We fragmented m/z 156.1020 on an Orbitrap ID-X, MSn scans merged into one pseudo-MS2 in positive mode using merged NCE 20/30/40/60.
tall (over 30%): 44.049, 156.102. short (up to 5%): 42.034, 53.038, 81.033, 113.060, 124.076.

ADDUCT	[M+H]+
FRAGMENTS	44.049 C2H6N+
FORMULA	C8H13NO2
GROUPS	ester; methoxy; tertiary amine
SMILES	COC(=O)C1=CCCN(C)C1
NAME	arecoline
